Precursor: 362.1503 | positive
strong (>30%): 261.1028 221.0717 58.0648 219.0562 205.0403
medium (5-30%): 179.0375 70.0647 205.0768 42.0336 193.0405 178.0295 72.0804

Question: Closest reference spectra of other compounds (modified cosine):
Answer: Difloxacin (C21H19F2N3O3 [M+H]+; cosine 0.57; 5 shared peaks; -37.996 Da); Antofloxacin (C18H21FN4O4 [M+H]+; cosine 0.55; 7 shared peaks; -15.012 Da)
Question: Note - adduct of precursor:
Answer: [M+H]+
Question: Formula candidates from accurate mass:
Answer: C11H28N3O6PS (-1.7 ppm), C18H20FN3O4 (-2.1 ppm), C12H25ClFN3O6 (+4.0 ppm), C11H20FN9O2S (-4.0 ppm), C16H28ClN3S2 (+4.7 ppm); 40 CHNOPSFCl formulas within 5 ppm
Question: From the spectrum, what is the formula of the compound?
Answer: C18H20FN3O4
Question: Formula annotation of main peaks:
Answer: 221.0717 C11H10FN2O2+; 219.0562 C11H8FN2O2+; 205.0768 C11H10FN2O+; 205.0403 C10H6FN2O2+; 179.0375 C9H6FNO2+; 70.0647 C4H8N+; 58.0648 C3H8N+; 42.0336 C2H4N+
Question: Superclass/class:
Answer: Quinoline carboxylic acids
Question: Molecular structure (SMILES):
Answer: CC1COc2c(N3CCN(C)CC3)c(F)cc3c(=O)c(C(=O)O)cn1c23
Question: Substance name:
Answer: Levofloxacin
Question: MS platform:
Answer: Orbitrap ID-X
Question: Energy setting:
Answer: 60% (normalized)
